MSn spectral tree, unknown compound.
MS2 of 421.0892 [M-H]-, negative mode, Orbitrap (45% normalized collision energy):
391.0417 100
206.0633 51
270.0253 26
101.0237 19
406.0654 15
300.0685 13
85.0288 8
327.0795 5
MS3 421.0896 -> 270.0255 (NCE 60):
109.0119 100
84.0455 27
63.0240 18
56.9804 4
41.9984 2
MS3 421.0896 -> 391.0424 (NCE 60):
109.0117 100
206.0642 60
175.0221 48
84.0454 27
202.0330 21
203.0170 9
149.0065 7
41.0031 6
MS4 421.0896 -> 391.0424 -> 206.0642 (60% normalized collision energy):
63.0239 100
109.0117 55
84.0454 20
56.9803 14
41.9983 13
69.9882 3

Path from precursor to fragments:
C19H21N2O5S2- -(C8H9NO2)-> C11H12NO3S2-
C19H21N2O5S2- -(C2H6)-> C17H15N2O5S2- -(C6H3NO4S)-> C11H12NOS-
formula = C19H22N2O5S2
name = 5-CYCLOPROPANECARBONYL-N-(3,4-DIMETHOXYPHENYL)-4H,5H,6H,7H-THIENO[3,2-C]PYRIDINE-2-SULFONAMIDE
smiles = COc1ccc(NS(=O)(=O)c2cc3c(s2)CCN(C(=O)C2CC2)C3)cc1OC
